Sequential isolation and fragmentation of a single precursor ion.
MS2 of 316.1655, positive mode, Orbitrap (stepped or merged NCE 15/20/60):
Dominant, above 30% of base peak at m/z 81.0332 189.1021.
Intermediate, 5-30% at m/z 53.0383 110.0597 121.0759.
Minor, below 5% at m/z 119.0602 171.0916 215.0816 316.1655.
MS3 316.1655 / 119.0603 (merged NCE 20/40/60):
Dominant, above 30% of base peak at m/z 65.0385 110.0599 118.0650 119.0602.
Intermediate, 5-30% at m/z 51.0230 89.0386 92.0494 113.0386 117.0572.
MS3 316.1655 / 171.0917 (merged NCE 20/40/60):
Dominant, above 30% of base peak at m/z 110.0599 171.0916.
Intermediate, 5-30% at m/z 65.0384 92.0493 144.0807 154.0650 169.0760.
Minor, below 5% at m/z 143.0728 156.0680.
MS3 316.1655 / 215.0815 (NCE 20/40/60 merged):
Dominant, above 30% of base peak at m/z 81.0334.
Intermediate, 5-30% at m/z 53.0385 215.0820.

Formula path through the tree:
C17H22N3O3+, minus C10H15NO3 gives C7H7N2+
C17H22N3O3+, minus C6H11NO3 gives C11H11N2+
C17H22N3O3+, minus C5H11NO gives C12H11N2O2+
adduct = [M+H]+
formula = C17H21N3O3
smiles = O=C(NC1CCOCC1)N(Cc1ccccn1)Cc1ccco1
